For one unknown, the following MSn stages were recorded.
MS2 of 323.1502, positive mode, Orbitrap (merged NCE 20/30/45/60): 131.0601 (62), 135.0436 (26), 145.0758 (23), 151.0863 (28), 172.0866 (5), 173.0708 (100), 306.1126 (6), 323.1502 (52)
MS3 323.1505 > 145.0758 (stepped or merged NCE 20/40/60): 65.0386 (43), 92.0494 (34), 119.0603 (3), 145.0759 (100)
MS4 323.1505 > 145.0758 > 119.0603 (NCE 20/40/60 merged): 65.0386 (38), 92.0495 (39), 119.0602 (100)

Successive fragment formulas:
C18H19N4O2+ -(C9H10N2O2)-> C9H9N2+ -(C2H2)-> C7H7N2+
adduct	[M+H]+
formula	C18H18N4O2
smiles	COc1ccc(C=NNC(=O)CCc2nc3ccccc3[nH]2)cc1
